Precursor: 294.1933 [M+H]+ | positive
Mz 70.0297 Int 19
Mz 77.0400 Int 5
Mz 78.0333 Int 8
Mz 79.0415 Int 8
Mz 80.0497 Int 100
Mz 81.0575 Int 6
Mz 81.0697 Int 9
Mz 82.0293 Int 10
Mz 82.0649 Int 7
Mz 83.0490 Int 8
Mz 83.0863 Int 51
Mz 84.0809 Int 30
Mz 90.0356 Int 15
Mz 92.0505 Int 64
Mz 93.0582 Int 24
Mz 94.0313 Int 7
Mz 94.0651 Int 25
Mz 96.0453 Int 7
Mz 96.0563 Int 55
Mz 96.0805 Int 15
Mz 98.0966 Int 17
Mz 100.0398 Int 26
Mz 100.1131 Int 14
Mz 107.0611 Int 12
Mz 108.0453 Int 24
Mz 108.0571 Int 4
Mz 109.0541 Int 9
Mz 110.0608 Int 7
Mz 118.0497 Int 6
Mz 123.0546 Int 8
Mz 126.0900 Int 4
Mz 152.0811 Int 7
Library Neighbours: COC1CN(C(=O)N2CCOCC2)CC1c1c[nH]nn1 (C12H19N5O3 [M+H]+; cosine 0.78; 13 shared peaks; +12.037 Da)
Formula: C14H23N5O2
Fragments: 96.0563 C4H6N3+, 92.0505 C6H6N+, 84.0809 C5H10N+, 83.0863 C6H11+, 80.0497 C5H6N+
Smiles: COC1CN(C(=O)N2CCC(C)CC2)CC1c1c[nH]nn1
Instrument: Bruker timsTOF Pro 2
Collision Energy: 60 eV
Ccs: 168.4
